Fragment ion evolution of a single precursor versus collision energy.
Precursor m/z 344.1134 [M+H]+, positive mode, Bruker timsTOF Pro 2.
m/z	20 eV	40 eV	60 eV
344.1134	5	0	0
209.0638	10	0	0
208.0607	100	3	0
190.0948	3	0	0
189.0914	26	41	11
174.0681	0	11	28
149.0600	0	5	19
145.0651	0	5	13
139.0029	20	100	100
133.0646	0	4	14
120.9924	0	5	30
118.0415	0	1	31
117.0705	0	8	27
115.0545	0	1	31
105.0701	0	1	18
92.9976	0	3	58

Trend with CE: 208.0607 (C10H10NO4+) dominant early, 139.0029 (C6H3O4+) dominant late.
Fragments: 208.0607 C10H10NO4+; 189.0914 C12H13O2+; 174.0681 C11H10O2+; 149.0600 C9H9O2+; 145.0651 C10H9O+; 139.0029 C6H3O4+; 133.0646 C9H9O+; 120.9924 C6HO3+
Formula: C18H17NO6
Name: 5-[2-(2,3-dihydro-1,4-benzodioxin-6-yl)pyrrolidine-1-carbonyl]furan-3-carboxylic acid
Smiles: O=C(O)c1coc(C(=O)N2CCCC2c2ccc3c(c2)OCCO3)c1
